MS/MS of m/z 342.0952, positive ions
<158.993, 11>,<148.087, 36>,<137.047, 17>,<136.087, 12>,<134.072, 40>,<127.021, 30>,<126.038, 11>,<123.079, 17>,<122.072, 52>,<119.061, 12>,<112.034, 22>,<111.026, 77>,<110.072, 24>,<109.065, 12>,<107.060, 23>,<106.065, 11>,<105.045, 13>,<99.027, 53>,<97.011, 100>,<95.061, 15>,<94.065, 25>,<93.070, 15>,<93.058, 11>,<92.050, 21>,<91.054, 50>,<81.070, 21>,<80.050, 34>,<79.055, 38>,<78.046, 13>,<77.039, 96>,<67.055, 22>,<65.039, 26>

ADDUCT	[M+H]+
FORMULA	C14H19N3O3S2
FRAGMENTS	148.087 C8H10N3+, 134.072 C7H8N3+, 122.072 C6H8N3+, 111.026 C6H7S+, 110.072 C5H8N3+, 99.027 C5H7S+, 97.011 C5H5S+, 65.039 C5H5+
SMILES	Cc1cc(S(=O)(=O)Nc2cc(C3CCOCC3)[nH]n2)sc1C
NAME	4,5-dimethyl-N-[5-(oxan-4-yl)-1H-pyrazol-3-yl]thiophene-2-sulfonamide
INSTRUMENT	Bruker timsTOF Pro 2
COLLISION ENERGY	60 eV
CCS	182.9
